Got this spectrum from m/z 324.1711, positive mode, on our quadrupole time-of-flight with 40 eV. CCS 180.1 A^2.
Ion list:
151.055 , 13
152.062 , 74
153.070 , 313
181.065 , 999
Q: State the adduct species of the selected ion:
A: [M+H]+
Q: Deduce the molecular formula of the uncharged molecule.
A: C19H21N3O2
Q: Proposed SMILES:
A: NC(=O)N1CCCN(C(=O)c2ccc(-c3ccccc3)cc2)CC1
Q: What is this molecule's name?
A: 4-{[1,1'-biphenyl]-4-carbonyl}-1,4-diazepane-1-carboxamide
